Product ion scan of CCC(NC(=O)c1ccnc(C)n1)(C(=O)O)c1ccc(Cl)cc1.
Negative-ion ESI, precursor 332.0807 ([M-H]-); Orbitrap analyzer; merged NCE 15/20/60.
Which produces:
54.0345 23 C3H4N-
93.0454 82 C5H5N2-
194.0381 91 C10H9ClNO-
258.0804 24 C14H13ClN3-
259.0526 22
260.0963 107 C14H15ClN3-
288.0911 999 C15H15ClN3O-
320.0807 21 C15H15ClN3O3-
